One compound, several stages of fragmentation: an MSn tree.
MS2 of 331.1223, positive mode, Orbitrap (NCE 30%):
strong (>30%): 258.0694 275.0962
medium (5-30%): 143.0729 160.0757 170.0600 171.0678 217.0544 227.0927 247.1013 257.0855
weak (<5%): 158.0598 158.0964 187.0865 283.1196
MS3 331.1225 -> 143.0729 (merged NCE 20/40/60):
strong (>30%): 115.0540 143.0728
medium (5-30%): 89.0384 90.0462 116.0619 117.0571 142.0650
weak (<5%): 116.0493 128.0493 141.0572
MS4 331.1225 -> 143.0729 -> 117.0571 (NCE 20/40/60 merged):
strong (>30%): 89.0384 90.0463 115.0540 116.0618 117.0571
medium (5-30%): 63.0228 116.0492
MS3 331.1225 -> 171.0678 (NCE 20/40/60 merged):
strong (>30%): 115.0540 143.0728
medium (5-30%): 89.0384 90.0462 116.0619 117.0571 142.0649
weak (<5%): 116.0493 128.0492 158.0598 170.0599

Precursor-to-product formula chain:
C16H19N4O2S+ -(C6H10N3O2S)-> C10H9N+ -(C2H2)-> C8H7N+
C16H19N4O2S+ -(C5H10N3OS)-> C11H9NO+
Adduct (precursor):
[M+H]+
State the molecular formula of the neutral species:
C16H18N4O2S
Annotated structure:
CCC(=O)N1c2ccccc2-c2nnc(SC)nc2OC1CC
